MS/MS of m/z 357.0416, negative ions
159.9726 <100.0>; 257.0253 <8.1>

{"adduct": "[M-H]-", "candidate_formulas": "C15H16Cl2N2O4 (+0.5 ppm), C13H8FN8O2P (-0.9 ppm), C9H18Cl2F2N2O6 (-5.9 ppm); 152 CHNOPSFCl formulas within 10 ppm", "formula": "C15H16Cl2N2O4", "smiles": "O=C(O)CCC(=O)N1CCCC1C(=O)Nc1cc(Cl)cc(Cl)c1", "name": "4-{2-[(3,5-dichlorophenyl)carbamoyl]pyrrolidin-1-yl}-4-oxobutanoic acid", "instrument": "Bruker timsTOF Pro 2", "collision_energy": "60 eV", "ccs": "180.8"}
